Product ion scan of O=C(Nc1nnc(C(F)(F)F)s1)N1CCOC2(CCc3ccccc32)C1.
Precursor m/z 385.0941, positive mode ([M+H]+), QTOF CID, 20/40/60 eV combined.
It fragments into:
ProductMz:
85.970 127.055 128.063 129.070 131.086 144.081 145.089 154.066 170.000 175.973 188.108 190.123 195.979 198.092 216.103 385.095
I:
4 12 29 100 2 4 10 6 6 3 9 86 20 3 10 29
annotation:
- - - - [C10H11+] - - - [C3H3F3N3S+] [C4F2N3OS+] - [C12H16NO+] [C4HF3N3OS+] - [C13H14NO2+] [C16H16F3N4O2S+]
